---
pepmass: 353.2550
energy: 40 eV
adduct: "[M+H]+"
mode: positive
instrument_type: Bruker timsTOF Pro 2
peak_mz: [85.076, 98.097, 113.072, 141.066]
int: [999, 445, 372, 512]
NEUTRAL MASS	352.2474
PRECURSOR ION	C18H33N4O3+
FRAGMENTS	141.066 C6H9N2O2+; 113.072 C5H9N2O+; 98.097 C6H12N+; 85.076 C4H9N2+
FORMULA	C18H32N4O3
RDBE	5
GROUPS	amide; lactam; secondary amine; tertiary amine; piperidine; piperazine; morpholine
SMILES	CC1CN(CC2CCN(C(=O)CN3CCNCC3=O)CC2)CC(C)O1
NAME	1-(2-{4-[(2,6-dimethylmorpholin-4-yl)methyl]piperidin-1-yl}-2-oxoethyl)piperazin-2-one
